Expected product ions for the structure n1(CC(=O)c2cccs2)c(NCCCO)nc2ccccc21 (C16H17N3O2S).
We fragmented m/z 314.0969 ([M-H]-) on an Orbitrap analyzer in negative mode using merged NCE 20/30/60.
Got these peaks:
Strong (>30%) | 230.0926 [C12H12N3O2-], 172.0508 [C9H6N3O-], 314.0959 [C16H16N3O2S-], 82.9954 [C4H3S-]
Medium (5-30%) | 174.0665 [C9H8N3O-], 146.0716 [C8H8N3-], 144.0559 [C8H6N3-], 156.0559 [C9H6N3-]
Weak (<5%) | 131.0482 [C7H5N3-]
